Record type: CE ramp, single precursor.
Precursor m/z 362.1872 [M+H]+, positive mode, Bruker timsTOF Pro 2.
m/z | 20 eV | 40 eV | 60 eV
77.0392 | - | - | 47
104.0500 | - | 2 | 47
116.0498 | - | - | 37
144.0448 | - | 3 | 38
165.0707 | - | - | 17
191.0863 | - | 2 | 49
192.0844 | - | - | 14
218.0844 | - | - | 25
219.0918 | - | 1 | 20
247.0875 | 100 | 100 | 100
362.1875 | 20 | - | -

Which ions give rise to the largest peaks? 247.0875 C16H11N2O+, 219.0918 C15H11N2+, 218.0844 C15H10N2+, 104.0500 C7H6N+, 77.0392 C6H5+. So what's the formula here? C22H23N3O2. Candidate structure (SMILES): COC1CCN(C(=O)c2cn(-c3ccccc3)nc2-c2ccccc2)CC1.
